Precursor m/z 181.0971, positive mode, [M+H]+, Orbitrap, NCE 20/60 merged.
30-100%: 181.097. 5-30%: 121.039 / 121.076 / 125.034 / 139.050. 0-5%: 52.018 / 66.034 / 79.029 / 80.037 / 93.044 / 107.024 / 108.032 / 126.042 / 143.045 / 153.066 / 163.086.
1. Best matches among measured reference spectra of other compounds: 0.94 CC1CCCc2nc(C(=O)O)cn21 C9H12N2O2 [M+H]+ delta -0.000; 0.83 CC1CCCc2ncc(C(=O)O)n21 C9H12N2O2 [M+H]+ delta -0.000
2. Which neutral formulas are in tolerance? C9H12N2O2 (-0.3 ppm), C4H13ClN6 (+4.5 ppm)
3. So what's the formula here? C9H12N2O2
4. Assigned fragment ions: 139.050 C6H7N2O2+; 125.034 C5H5N2O2+; 121.039 C6H5N2O+
5. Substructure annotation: carboxylic acid; imidazole
6. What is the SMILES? CC1CCc2nc(C(=O)O)cn2C1
